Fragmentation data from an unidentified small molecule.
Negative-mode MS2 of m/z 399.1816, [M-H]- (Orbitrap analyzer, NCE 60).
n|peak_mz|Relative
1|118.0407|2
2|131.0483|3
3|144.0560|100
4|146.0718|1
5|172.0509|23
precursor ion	C24H23N4O2-
formula	C24H24N4O2
smiles	O=C(CCc1nc2ncccc2[nH]1)N(Cc1ccccc1)CC(O)c1ccccc1
